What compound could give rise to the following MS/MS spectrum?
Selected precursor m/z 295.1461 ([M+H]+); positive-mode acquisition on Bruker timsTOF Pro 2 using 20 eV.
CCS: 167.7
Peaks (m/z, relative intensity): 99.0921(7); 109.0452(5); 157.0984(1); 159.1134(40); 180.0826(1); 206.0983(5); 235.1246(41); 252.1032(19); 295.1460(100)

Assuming [M+H]+, what neutral mass results? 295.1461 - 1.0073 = 294.1388 Da.
26 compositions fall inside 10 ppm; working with C15H19FN2O3 (+2.9 ppm; RDBE 7).
Identify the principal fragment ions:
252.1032 C13H15FNO3+, loss of C2H5N
235.1246 C13H16FN2O+, loss of acetic acid (C2H4O2)
206.0983 C12H13FNO+, loss of C3H7NO2
159.1134 C7H15N2O2+, loss of C8H5FO
109.0452 C7H6F+, loss of C8H14N2O3; fluorobenzyl
99.0921 C5H11N2+, loss of C10H9FO3
We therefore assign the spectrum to O=C(O)CCN1CCN(C(=O)Cc2ccccc2F)CC1, a compound of formula C15H19FN2O3.
